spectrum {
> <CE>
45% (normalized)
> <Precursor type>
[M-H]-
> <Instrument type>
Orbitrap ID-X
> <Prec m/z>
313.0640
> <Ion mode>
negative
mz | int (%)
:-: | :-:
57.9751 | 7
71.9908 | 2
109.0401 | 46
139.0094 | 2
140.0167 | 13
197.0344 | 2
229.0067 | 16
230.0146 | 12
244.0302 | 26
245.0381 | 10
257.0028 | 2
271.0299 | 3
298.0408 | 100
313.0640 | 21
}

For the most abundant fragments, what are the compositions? 298.0408 C15H10N2O3S-; 244.0302 C12H8N2O2S-; 229.0067 C11H5N2O2S-
Neutral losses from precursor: CH3 (a methyl radical) to 298.0408
Which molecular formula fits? C16H14N2O3S
double_bond_equivalents: 11
What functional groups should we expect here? amide; methoxy; benzene ring; furan; thiazole
SMILES: C1CC1C(=O)Nc1nc(-c2cc3cc(OC)ccc3o2)cs1
